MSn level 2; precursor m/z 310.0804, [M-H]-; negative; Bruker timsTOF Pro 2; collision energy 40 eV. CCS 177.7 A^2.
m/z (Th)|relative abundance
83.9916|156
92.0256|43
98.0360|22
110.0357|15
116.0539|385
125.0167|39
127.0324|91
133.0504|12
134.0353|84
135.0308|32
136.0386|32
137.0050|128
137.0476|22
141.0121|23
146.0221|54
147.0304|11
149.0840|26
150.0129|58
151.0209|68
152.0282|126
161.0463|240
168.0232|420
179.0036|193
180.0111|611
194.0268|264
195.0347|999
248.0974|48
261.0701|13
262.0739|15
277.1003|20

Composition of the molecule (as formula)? C12H17N5OS2
Structure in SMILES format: CN(Cc1nccs1)C(=O)Nc1nnc(C(C)(C)C)s1
